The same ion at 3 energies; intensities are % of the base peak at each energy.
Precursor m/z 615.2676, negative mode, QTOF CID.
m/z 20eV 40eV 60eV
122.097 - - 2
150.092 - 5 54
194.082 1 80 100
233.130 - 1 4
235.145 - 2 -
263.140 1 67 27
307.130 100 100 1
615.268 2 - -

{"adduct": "[2M-H]-", "formula": "C15H20N2O5", "smiles": "CC(C)Cc1cc(C(=O)N2CCOCC2C(=O)O)cc(O)n1", "name": "4-[2-hydroxy-6-(2-methylpropyl)pyridine-4-carbonyl]morpholine-3-carboxylic acid"}
